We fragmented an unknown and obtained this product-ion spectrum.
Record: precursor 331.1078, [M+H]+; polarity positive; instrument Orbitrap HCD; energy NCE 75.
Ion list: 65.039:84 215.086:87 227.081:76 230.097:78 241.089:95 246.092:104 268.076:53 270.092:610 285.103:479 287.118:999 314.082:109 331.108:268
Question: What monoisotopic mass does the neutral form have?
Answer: 330.1004
Question: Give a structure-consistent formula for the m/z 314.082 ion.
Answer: C20H12NO3+
Question: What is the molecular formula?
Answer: C20H14N2O3
Question: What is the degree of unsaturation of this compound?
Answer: 15
Question: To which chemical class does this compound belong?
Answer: Benzopyrans / 1-benzopyrans
Question: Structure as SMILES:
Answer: N=c1ccc2c(-c3ccccc3C(=O)O)c3ccc(N)cc3oc-2c1
Question: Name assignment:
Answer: Rhodamine 110
